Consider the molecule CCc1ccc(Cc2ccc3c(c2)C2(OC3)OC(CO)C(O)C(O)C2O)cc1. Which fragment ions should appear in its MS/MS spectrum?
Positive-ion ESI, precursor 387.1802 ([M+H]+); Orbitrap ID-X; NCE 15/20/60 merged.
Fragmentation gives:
<mz>119.085 267.138 91.054 133.065 105.070 45.033 117.070 103.039 237.128 351.159 291.138 369.171 239.143 192.094 180.093 221.133</mz>
<intensity>100 60 22 12 10 10 8 8 7 7 5 5 5 5 4 4</intensity>
